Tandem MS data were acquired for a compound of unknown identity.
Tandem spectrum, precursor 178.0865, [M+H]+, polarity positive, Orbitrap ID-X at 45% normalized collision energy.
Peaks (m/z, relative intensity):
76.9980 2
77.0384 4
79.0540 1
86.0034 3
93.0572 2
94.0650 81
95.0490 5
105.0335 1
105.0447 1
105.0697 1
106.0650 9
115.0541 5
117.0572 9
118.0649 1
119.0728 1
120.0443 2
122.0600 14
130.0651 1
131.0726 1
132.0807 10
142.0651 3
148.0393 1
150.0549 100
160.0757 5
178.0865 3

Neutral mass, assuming [M+H]+: 178.0865 - 1.0073 = 177.0792 Da.
The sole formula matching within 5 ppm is C10H11NO2, at +1.4 ppm with RDBE 6.
Assign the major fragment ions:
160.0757 C10H10NO+, loss of water (H2O)
150.0549 C8H8NO2+, loss of ethylene (C2H4)
132.0807 C9H10N+, loss of formic acid (or H2O + CO) (CH2O2)
122.0600 C7H8NO+, loss of C3H4O
117.0572 C8H7N+, loss of C2H5O2
106.0650 C7H8N+, loss of C3H4O2
94.0650 C6H8N+, loss of C4H4O2
Fragment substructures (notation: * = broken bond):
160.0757 *C(=O)c1cccc2c1CCCN2
132.0807 *c1cccc2c1CCCN2
These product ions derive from O=C(O)c1cccc2c1CCCN2, molecular formula C10H11NO2.
